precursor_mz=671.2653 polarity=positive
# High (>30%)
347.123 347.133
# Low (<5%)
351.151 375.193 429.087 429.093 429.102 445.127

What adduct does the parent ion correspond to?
[2M+Na]+
What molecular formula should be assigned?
C13H20N6O2S
Instrument:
Bruker timsTOF Pro 2
Energy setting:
20 eV
CCS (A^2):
237.6
